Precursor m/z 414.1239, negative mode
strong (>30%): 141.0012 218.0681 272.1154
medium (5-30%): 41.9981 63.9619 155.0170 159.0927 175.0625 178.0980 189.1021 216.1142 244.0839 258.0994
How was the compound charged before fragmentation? [M-H]-. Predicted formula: C19H21N5O4S. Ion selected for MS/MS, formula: C19H20N5O4S-. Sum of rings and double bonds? 12. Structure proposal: CCC(CS(=O)(=O)c1ccccc1)NC(=O)c1cnn(-c2ccc(=O)[nH]n2)c1C. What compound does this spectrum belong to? N-[1-(benzenesulfonyl)butan-2-yl]-5-methyl-1-(6-oxo-1,6-dihydropyridazin-3-yl)-1H-pyrazole-4-carboxamide. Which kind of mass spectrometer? Orbitrap ID-X. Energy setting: NCE 45.
